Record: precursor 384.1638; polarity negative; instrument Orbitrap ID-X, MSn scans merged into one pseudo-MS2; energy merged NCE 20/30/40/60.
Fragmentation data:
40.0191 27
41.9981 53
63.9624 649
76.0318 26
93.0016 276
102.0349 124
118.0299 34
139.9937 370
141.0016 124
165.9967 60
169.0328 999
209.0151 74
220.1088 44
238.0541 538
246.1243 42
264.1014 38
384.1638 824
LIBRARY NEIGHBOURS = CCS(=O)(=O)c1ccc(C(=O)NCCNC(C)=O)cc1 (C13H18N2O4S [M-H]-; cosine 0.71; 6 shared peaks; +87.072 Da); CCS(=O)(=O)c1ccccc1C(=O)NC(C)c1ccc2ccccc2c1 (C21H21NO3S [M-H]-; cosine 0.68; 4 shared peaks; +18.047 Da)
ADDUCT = [M-H]-
FORMULA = C22H27NO3S
DIAGNOSTIC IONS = 41.9981 = cyanate
RDBE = 10
SMILES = CCS(=O)(=O)c1ccc(C(C)NC(=O)C2(c3cccc(C)c3)CCC2)cc1
